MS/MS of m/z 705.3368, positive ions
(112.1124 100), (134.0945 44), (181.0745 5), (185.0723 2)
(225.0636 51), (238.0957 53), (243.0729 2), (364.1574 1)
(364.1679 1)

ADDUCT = [2M+Na]+
FORMULA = C19H23N3O3
PRECURSOR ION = C38H46N6NaO6+
FRAGMENTS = 238.0957 C12H13N3NaO+, 181.0745 C10H10N2Na+, 134.0945 C7H13NNa+, 112.1124 C7H14N+
GROUPS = carboxylic acid, amide, benzene ring, pyrazole
SMILES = Cc1nn(-c2ccccc2)cc1C(=O)N(C)C1(C(=O)O)CCCCC1
NAME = 1-(N-methyl-3-methyl-1-phenyl-1H-pyrazole-4-amido)cyclohexane-1-carboxylic acid
INSTRUMENT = Bruker timsTOF Pro 2
COLLISION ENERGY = 60 eV
CCS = 268.4
